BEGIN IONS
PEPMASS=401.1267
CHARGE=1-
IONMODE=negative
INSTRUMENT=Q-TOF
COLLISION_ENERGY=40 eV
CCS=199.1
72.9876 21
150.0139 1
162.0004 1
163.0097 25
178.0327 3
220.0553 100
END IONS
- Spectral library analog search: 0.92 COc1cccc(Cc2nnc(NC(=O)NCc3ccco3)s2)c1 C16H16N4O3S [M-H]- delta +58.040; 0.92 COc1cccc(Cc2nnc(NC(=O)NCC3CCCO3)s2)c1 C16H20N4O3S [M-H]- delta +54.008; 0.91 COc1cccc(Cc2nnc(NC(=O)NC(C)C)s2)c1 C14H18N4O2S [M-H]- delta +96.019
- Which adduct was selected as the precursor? [M-H]-
- Assigned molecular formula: C17H21F3N4O2S
- functional_groups: methoxy, urea, benzene ring, trifluoromethyl
- Propose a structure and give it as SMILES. CC(C)(C)C(NC(=O)Nc1nnc(Cc2cccc(OC)c2)s1)C(F)(F)F
